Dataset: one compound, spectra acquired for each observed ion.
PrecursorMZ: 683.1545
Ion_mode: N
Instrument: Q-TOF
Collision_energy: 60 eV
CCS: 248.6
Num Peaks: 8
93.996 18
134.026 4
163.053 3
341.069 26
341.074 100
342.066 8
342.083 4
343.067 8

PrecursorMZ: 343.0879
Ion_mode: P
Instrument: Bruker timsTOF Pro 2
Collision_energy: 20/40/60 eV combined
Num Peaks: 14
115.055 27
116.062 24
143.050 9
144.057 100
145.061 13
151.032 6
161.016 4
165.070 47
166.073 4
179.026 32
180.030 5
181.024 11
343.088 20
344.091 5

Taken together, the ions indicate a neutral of 342.0809 from 683.1545 as [2M-H]-; 342.0806 from 343.0879 as [M+H]+.
{"formula": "C15H19ClN2O3S", "fragments": "from the [M+H]+ precursor, 179.026 C10H8ClO+, 151.032 C9H8Cl+, 143.050 C10H7O+, 116.062 C9H8+, 115.055 C9H7+", "name": "N-{1-[2-(4-chlorophenyl)cyclopropanecarbonyl]pyrrolidin-3-yl}methanesulfonamide", "smiles": "CS(=O)(=O)NC1CCN(C(=O)C2CC2c2ccc(Cl)cc2)C1"}
